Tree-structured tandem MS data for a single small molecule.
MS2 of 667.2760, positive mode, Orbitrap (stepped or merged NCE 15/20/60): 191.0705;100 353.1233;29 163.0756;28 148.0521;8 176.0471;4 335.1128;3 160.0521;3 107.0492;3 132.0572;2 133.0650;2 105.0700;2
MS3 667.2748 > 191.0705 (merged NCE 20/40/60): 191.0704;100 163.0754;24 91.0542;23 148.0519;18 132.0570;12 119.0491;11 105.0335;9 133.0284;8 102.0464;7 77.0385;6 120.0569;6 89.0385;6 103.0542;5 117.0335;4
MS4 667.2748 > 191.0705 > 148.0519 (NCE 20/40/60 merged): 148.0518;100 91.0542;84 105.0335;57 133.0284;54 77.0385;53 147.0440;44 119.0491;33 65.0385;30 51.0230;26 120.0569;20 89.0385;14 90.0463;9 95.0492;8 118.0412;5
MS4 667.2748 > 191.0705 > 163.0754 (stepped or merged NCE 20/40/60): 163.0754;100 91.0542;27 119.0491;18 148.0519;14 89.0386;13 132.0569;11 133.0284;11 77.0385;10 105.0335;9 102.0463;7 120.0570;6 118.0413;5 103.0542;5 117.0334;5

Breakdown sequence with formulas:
C36H43O12+ -(C25H32O9)-> C11H11O3+ -(C2H3O)-> C9H8O2+
C36H43O12+ -(C25H32O9)-> C11H11O3+ -(CO)-> C10H11O2+
- Ion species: [M+H]+
- Anyone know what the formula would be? C36H42O12
- Enter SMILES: O=C(CCc1ccc(O)cc1)CC(CCc1ccc(O)cc1)OC1OC(COC(=O)C=Cc2ccc(OC)c(OC)c2)C(O)C(O)C1O
